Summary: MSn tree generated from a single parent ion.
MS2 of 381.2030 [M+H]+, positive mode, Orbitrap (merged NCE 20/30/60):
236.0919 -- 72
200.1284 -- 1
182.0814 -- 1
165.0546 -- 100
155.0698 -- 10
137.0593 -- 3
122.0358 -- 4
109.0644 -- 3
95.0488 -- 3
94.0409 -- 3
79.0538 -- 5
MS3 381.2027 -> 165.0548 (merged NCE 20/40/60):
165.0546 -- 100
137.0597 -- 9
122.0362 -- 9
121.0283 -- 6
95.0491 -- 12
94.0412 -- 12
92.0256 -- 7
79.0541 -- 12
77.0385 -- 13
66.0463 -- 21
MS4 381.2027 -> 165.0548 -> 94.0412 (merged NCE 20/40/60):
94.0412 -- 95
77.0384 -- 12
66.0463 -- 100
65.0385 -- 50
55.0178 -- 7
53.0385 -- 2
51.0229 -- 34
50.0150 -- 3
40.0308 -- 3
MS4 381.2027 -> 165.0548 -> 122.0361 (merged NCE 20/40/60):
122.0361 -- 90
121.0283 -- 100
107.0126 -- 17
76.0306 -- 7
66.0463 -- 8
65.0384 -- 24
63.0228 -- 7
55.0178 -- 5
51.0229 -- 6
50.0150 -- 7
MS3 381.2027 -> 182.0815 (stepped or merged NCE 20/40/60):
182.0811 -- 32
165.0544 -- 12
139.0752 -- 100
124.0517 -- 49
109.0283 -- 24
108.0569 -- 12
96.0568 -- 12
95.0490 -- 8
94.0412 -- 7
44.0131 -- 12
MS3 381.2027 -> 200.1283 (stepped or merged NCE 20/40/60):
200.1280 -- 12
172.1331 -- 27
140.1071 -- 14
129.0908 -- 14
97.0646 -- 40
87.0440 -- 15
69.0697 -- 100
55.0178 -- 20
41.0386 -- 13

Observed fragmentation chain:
C19H29N2O6+ -(C10H20N2O3)-> C9H9O3+ -(C3H3O2)-> C6H6O+
C19H29N2O6+ -(C10H20N2O3)-> C9H9O3+ -(C2H3O)-> C7H6O2+
C19H29N2O6+ -(C10H17NO3)-> C9H12NO3+
C19H29N2O6+ -(C9H11NO3)-> C10H18NO3+
What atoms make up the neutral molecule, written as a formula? C19H28N2O6. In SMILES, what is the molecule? COC(=O)C(CC(C)C)NC(=O)CCNC(=O)c1ccc(OC)c(OC)c1.
